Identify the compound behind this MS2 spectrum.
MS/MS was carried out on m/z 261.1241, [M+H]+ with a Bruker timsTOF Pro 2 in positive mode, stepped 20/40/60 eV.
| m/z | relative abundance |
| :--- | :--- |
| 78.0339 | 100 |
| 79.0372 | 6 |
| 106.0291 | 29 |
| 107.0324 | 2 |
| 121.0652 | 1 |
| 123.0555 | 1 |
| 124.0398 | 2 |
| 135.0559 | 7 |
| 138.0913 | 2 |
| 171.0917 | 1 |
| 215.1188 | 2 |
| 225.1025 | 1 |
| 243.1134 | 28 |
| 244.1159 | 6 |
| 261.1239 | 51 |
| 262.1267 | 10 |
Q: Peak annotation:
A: 243.1134 C14H15N2O2+, 135.0559 C7H7N2O+, 106.0291 C6H4NO+, 78.0339 C5H4N+
Q: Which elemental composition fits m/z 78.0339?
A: C5H4N+
Q: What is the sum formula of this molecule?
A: C14H16N2O3
Q: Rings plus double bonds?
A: 8
Q: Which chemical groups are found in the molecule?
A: carboxylic acid, amide, pyridine, pyrrolidine
Q: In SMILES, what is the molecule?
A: O=C(O)C1CN(C(=O)c2ccccn2)CC1C1CC1
